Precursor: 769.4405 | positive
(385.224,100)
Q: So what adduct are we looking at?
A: [2M+H]+
Q: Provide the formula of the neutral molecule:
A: C21H28N4O3
Q: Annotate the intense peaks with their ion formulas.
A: 385.224 C21H29N4O3+
Q: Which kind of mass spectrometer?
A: Bruker timsTOF Pro 2
Q: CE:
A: 20 eV
Q: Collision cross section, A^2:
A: 278.6
